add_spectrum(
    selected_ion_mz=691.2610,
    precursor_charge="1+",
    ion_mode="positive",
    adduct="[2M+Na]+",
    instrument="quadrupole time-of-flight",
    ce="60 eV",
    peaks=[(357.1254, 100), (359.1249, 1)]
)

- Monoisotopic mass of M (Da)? 334.1351
- Formula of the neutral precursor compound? C17H22N2O3S
